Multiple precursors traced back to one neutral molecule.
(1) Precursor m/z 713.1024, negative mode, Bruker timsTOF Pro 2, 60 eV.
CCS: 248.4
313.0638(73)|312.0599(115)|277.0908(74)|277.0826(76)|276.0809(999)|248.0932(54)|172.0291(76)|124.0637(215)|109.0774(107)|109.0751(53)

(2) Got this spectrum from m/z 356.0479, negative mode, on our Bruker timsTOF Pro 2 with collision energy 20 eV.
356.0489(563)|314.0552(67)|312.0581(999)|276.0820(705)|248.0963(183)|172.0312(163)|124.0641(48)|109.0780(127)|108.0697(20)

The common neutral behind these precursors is 357.0548 from 713.1024 as [2M-H]-; 357.0552 from 356.0479 as [M-H]-.
{"formula": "C14H16ClN3O4S", "fragments": "from the [M-H]- precursor, 312.0581 C13H15ClN3O2S-; 276.0820 C13H14N3O2S-; 109.0780 C6H9N2-", "smiles": "Cc1cc(Cl)c(C(=O)O)cc1NS(=O)(=O)c1c[nH]c(C(C)C)n1"}
